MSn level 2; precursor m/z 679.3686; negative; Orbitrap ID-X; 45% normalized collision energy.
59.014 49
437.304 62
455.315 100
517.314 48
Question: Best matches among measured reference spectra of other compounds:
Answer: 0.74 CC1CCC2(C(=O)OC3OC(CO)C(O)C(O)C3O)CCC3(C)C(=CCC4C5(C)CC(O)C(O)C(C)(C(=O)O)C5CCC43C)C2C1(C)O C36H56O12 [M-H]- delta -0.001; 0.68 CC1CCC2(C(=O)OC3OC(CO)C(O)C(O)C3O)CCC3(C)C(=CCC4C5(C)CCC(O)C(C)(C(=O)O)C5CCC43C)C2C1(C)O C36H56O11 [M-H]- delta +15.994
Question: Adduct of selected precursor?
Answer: [M-H]-
Question: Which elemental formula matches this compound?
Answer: C36H56O12
Question: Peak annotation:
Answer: 455.315 C29H43O4-; 437.304 C29H41O3-; 59.014 C2H3O2-
Question: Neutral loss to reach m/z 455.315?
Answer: C7H12O8
Question: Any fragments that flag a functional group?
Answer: 59.014 = acetate or sugar cross-ring ion
Question: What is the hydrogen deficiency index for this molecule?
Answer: 9
Question: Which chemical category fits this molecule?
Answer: Triterpenoids
Question: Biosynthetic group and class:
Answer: Terpenoids; Triterpenoids
Question: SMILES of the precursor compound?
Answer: CC1(C)CCC2(C(=O)OC3OC(CO)C(O)C(O)C3O)CCC3(C)C(=CCC4C5(C)CC(O)C(O)C(C)(C(=O)O)C5CCC43C)C2C1O
Question: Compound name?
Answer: Bartogenic acid 28-O-b-D-glucopyranosyl
